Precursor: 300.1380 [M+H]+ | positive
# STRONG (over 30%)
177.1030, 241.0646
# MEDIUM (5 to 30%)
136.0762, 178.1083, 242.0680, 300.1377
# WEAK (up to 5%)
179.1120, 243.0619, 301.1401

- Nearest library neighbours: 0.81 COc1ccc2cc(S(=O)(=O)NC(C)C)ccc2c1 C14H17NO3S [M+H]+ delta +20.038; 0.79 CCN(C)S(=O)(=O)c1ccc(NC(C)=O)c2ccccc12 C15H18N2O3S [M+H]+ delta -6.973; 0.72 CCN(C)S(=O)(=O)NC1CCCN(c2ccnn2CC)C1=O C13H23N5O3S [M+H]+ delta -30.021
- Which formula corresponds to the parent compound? C13H21N3O3S
- Annotate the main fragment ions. 241.0646 C10H13N2O3S+, 177.1030 C10H13N2O+, 136.0762 C8H10NO+
- Contained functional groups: phenol, aniline nitrogen, sulfonamide, benzene ring, piperazine
- What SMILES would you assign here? CCN(C)S(=O)(=O)N1CCN(c2cccc(O)c2)CC1
- Instrument: Bruker timsTOF Pro 2
- Which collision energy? 20 eV
- CCS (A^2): 165.8
